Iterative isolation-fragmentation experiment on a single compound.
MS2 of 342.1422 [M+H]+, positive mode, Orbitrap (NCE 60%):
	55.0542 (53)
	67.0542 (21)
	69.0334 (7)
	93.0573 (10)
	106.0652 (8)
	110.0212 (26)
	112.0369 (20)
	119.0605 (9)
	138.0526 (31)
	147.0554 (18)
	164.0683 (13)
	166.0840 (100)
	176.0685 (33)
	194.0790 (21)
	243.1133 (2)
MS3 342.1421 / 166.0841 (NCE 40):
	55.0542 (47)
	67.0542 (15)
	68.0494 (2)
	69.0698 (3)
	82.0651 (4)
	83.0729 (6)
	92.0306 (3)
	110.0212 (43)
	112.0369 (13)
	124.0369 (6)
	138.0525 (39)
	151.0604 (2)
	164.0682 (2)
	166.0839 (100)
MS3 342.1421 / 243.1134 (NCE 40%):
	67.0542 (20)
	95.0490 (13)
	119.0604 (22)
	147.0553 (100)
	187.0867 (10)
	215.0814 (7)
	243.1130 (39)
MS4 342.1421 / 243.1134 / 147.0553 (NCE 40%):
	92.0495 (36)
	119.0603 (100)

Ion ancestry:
C16H19F3N3O2+, minus C9H8N2O2 gives C7H11F3N+
C16H19F3N3O2+, minus C2H4F3N gives C14H15N2O2+, minus C6H8O gives C8H7N2O+
Molecular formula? C16H18F3N3O2
Structural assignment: O=C1CN(C(=O)C2CCN(CC(F)(F)F)CC2)c2ccccc2N1
